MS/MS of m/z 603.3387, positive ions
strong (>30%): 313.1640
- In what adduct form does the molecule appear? [2M+Na]+
- If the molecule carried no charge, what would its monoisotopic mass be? 290.1743
- What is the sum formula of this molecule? C15H22N4O2
- Instrument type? Bruker timsTOF Pro 2
- Which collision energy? 20 eV
- Collision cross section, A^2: 234.6
